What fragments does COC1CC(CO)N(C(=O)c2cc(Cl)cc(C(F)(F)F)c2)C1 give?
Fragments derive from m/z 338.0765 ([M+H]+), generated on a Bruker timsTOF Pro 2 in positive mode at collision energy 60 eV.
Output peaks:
144.019 5
178.988 100 = C7H3ClF3+
193.003 2
206.986 20
